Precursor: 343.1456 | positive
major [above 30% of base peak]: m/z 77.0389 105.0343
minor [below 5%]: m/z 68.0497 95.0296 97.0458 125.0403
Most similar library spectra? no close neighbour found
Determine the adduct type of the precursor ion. [M+H]+
Determine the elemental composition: C19H19FN2O3
Q: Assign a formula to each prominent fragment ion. 77.0389 C6H5+
Present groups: amide; benzene ring; piperazine; aryl fluoride
Structure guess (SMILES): O=C(COc1ccc(F)cc1)N1CCN(C(=O)c2ccccc2)CC1
Identified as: 1-(4-benzoylpiperazin-1-yl)-2-(4-fluorophenoxy)ethan-1-one
MS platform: Bruker timsTOF Pro 2
Energy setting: 40 eV
Collision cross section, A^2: 180.9
